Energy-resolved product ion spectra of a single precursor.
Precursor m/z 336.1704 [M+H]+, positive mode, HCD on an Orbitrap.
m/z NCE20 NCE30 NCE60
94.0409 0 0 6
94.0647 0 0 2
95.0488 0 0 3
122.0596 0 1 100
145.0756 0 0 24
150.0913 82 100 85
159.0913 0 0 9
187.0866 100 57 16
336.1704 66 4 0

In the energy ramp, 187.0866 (C11H11N2O+) starts as the base peak and 122.0596 (C7H8NO+) ends as it.
Fragments	187.0866 C11H11N2O+, 150.0913 C9H12NO+, 145.0756 C9H9N2+, 122.0596 C7H8NO+
Formula	C20H21N3O2
Smiles	CCOc1ccc(N2CC(c3nc4ccc(C)cc4[nH]3)CC2=O)cc1
